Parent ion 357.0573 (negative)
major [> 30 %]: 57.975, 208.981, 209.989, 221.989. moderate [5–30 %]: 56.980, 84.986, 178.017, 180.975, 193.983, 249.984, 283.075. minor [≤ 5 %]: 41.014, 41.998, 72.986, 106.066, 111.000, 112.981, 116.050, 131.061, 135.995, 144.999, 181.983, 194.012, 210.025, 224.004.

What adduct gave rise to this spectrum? [M-H]-. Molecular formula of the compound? C17H15ClN4OS. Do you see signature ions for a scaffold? 41.998 = cyanate. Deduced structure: Cc1ccccc1NC(=O)CSc1n[nH]c(-c2ccc(Cl)cc2)n1. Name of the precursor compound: 2-{[3-(4-chlorophenyl)-1H-1,2,4-triazol-5-yl]sulfanyl}-N-(2-methylphenyl)acetamide. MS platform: Orbitrap ID-X. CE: NCE 60%.
